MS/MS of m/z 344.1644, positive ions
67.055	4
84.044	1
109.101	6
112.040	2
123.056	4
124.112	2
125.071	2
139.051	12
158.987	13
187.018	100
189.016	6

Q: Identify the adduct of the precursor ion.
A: [M+H]+
Q: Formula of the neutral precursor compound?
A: C15H25N3O4S
Q: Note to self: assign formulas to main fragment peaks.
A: 158.987 C4H3N2O3S+; 123.056 C6H7N2O+; 109.101 C8H13+; 67.055 C5H7+
Q: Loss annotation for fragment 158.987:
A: C11H23NO
Q: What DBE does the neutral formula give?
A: 5
Q: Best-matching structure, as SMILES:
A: COC1CCC(C)(CNS(=O)(=O)c2cnn3c2OCCC3)CC1
Q: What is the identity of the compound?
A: N-[(4-methoxy-1-methylcyclohexyl)methyl]-5H,6H,7H-pyrazolo[3,2-b][1,3]oxazine-3-sulfonamide
Q: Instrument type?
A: Bruker timsTOF Pro 2
Q: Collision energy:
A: 40 eV
Q: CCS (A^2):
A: 176.6
